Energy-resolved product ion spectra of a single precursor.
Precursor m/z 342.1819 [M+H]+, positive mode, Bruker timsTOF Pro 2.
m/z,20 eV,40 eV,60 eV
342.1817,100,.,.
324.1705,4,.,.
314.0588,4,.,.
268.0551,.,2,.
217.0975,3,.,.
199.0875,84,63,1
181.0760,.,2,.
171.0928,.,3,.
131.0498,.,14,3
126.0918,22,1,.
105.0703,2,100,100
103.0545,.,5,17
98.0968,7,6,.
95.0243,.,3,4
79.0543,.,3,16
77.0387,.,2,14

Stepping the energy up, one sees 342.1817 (C19H24N3O3+) lose its lead to 105.0703 (C8H9+).
fragments	199.0875 C12H11N2O+; 126.0918 C7H12NO+; 105.0703 C8H9+; 103.0545 C8H7+; 79.0543 C6H7+; 77.0387 C6H5+
formula	C19H23N3O3
smiles	CC1CCC(C(=O)O)CN1C(=O)c1ccn(CCc2ccccc2)n1
